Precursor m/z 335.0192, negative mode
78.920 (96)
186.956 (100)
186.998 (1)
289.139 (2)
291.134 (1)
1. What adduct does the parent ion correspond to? [M-H]-
2. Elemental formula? C15H14BrFN2O
3. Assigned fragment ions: 186.956 C7H5BrF-; 78.920 Br-
4. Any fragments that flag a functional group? 78.920 = bromide
5. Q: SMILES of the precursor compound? CC(NC(=O)Cc1ccc(F)cc1Br)c1cccnc1
6. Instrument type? Bruker timsTOF Pro 2
7. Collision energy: 20 eV
8. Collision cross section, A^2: 168.7
